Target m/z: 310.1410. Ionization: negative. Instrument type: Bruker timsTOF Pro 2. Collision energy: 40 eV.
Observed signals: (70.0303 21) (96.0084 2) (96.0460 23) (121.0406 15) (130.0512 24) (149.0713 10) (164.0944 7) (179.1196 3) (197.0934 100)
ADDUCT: [M-H]-
NEUTRAL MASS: 311.1481
PRECURSOR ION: C14H20N3O5-
FRAGMENTS: 130.0512 C5H8NO3-; 96.0460 C5H6NO-; 70.0303 C3H4NO-
FORMULA: C14H21N3O5
RDBE: 6
SMILES: CC(C)(C)c1noc(CCC(=O)N2CCOCC2C(=O)O)n1
